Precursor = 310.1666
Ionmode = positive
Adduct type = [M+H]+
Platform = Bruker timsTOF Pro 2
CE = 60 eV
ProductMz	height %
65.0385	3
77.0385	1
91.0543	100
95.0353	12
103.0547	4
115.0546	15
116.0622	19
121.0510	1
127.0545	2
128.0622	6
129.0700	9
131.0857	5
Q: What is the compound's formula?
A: C17H19N5O
Q: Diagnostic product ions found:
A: 91.0543 = benzyl/tropylium
Q: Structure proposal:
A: COCc1cc(NCC2CC2c2ccccc2)n2ncnc2n1
